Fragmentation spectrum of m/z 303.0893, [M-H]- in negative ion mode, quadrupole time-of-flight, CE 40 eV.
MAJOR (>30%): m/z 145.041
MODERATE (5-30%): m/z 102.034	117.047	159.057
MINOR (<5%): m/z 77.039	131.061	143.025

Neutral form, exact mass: 304.0960
The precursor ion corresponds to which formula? C17H11N4O2-
Which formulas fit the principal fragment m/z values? 159.057 C9H7N2O-; 145.041 C8H5N2O-; 117.047 C7H5N2-; 102.034 C7H4N-
Fragment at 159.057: C9H7N2O-
Neutral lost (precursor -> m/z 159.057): C8H4N2O
Assigned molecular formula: C17H12N4O2
How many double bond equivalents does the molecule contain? 14
Does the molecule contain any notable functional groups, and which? amide, nitrile, benzene ring, pyrimidine
Putative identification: N-(2-cyanophenyl)-2-(4-oxo-3,4-dihydroquinazolin-3-yl)acetamide
Structure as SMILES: N#Cc1ccccc1NC(=O)Cn1cnc2ccccc2c1=O
